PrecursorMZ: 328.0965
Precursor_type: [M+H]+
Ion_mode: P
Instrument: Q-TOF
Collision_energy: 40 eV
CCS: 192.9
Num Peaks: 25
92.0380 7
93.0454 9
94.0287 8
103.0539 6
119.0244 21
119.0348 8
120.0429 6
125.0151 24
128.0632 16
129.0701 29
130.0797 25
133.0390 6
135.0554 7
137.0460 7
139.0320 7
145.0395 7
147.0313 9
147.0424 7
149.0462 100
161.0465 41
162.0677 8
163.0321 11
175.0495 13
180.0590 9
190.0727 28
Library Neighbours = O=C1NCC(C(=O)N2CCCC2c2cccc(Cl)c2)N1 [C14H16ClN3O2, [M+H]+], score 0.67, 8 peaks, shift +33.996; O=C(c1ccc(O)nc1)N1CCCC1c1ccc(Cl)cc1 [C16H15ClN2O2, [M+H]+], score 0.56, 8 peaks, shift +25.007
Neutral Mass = 327.0887
Formula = C16H14ClN5O
Groups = amide; benzene ring; pyridine; aryl chloride
Smiles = O=C(NC1CC(c2ccc(Cl)cc2)C1)c1cnc2[nH]nnc2c1
